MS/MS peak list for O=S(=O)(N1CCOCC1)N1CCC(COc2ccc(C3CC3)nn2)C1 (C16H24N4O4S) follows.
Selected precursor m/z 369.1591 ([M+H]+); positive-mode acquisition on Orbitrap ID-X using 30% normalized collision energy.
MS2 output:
idx	ProductMz	norm. int.	label
1	179.0484	1000	C5H11N2O3S+
2	233.0955	786	C9H17N2O3S+
3	84.0443	665	C4H6NO+
4	282.0907	201	C12H16N3O3S+
5	137.0708	95	C7H9N2O+
6	86.0599	95	C4H8NO+
7	84.0806	89	C5H10N+
8	148.0426	86	C5H10NO2S+
9	82.0650	84	C5H8N+
10	146.0269	63	C5H8NO2S+
11	67.0541	60	C5H7+
12	86.0963	58	C5H12N+
13	369.1584	51	C16H25N4O4S+
14	191.0484	39	C6H11N2O3S+
15	132.0477	30	C5H10NOS+
16	169.1335	25
